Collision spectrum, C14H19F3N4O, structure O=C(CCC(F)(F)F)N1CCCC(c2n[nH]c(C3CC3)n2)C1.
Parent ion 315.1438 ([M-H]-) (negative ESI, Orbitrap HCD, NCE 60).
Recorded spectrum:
    121.0644[8] "C6H7N3-"
    122.0722[42] "C6H8N3-"
    134.0722[4] "C7H8N3-"
    189.1148[5] "C10H13N4-"
    191.1303[100] "C10H15N4-"
